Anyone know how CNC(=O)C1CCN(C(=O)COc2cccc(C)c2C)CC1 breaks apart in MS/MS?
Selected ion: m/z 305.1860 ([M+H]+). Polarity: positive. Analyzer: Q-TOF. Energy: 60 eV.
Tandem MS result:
# Major [over 30%]
77.040 [C6H5+], 79.055 [C6H7+], 82.066 [C5H8N+], 105.071 [C8H9+]
# Moderate [5 to 30%]
84.045 [C4H6NO+], 84.082 [C5H10N+], 86.061 [C4H8NO+], 91.055 [C7H7+], 94.066 [C6H8N+], 96.082 [C6H10N+], 103.055 [C8H7+], 107.086 [C8H11+], 112.077 [C6H10NO+], 126.092 [C7H12NO+], 135.081 [C9H11O+]
# Minor [up to 5%]
80.050 [C5H6N+], 98.061 [C5H8NO+], 110.061 [C6H8NO+], 124.077 [C7H10NO+], 141.103 [C7H13N2O+]
CCS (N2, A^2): 177.2
